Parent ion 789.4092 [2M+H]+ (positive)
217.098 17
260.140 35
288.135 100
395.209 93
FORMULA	C22H26N4O3
FRAGMENTS	395.209 C22H27N4O3+, 288.135 C15H18N3O3+, 260.140 C14H18N3O2+
SMILES	CC(NC(=O)C1CCCN(C(=O)c2ccncc2)C1)C(=O)NCc1ccccc1
INSTRUMENT	Bruker timsTOF Pro 2
COLLISION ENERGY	40 eV
CCS	269.6
